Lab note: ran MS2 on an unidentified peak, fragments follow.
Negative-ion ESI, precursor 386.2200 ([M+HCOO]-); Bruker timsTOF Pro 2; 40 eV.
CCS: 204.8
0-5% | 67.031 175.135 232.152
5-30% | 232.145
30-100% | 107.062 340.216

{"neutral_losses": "CH2O2 (formic acid from the adduct) to 340.216", "formula": "C19H27N5O", "smiles": "Cc1ccc(N2CCC(C(=O)NCC(C)Cn3ccnc3)CC2)nc1"}
